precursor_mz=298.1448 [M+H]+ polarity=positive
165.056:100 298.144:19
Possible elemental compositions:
C13H22F3NOS (+0.3 ppm), C11H25ClN3O2P (+0.8 ppm), C18H19NO3 (+3.5 ppm), C10H24ClN5OS (-5.0 ppm), C13H17F2N5O (-8.7 ppm); 24 CHNOPSFCl formulas within 10 ppm
Molecular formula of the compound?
C18H19NO3
Formula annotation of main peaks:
165.056 C9H9O3+
Annotated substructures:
amide; methoxy; benzene ring
Canonical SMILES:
c1ccc2c(c1)CN(C(=O)c1cc(OC)ccc1OC)CC2
Instrument:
Bruker timsTOF Pro 2
Collision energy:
20 eV
